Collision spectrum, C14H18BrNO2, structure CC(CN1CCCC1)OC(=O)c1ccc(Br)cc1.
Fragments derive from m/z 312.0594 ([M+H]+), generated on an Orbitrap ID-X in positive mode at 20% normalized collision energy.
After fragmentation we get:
mass = np.array([112.112,182.944,240.986,312.059])
y = np.array([100,5,31,65])
